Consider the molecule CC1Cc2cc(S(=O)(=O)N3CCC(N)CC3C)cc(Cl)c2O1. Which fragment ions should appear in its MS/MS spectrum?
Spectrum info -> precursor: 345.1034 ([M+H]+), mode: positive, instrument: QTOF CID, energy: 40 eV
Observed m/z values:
mz,int
103.0547,0.126
131.0497,0.030
132.0574,0.061
139.0315,0.030
167.0267,1.000
183.0216,0.548
195.0324,0.033
230.9883,0.505
CCS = 184.0
